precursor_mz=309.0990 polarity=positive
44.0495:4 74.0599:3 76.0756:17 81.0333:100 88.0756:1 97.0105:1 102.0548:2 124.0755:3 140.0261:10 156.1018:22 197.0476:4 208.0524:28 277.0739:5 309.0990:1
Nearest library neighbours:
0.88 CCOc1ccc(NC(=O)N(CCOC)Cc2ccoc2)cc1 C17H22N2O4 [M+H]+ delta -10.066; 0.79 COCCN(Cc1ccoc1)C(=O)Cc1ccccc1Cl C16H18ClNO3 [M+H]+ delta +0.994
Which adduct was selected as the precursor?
[M+H]+
Provide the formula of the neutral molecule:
C15H17ClN2O3
Rings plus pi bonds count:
8
What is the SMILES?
COCCN(Cc1ccoc1)C(=O)Nc1ccccc1Cl
Which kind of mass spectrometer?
Orbitrap ID-X
Collision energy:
20% (normalized)
